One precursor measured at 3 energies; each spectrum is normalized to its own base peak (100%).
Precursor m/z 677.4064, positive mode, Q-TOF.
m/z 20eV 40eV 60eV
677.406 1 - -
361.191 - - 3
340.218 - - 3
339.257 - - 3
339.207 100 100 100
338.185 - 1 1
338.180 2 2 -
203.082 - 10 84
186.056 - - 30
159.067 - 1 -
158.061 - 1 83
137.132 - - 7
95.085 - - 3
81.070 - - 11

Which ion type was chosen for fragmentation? [2M+H]+. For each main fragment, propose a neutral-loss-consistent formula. 339.207 C21H27N2O2+; 203.082 C11H11N2O2+; 186.056 C11H8NO2+; 158.061 C10H8NO+; 81.070 C6H9+. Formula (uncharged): C21H26N2O2. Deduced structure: O=C(Cc1cc2ccccc2c(=O)[nH]1)NC1CCCCC12CCCC2. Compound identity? 2-(1-oxo-1,2-dihydroisoquinolin-3-yl)-N-{spiro[4.5]decan-6-yl}acetamide.
